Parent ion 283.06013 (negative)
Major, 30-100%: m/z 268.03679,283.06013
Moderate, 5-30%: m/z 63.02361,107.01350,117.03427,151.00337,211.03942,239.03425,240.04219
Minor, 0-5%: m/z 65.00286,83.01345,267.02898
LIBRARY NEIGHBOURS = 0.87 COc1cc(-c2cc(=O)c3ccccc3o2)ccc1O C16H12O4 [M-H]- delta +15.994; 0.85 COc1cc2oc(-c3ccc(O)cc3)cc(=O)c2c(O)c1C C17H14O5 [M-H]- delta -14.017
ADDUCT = [M-H]-
NEUTRAL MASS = 284.0685
FORMULA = C16H12O5
NP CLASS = Shikimates and Phenylpropanoids; Flavonoids; Flavones
GROUPS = phenol, methoxy, benzene ring
SMILES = COc1cc(O)c2c(=O)cc(-c3ccc(O)cc3)oc2c1
NAME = Genkwanin
REPORTED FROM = Salvia rosmarinus, Daphne genkwa, Salvia yosgadensis, Salvia stenophylla and 88 more
INSTRUMENT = Orbitrap ID-X
COLLISION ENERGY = stepped or merged NCE 20/45/60
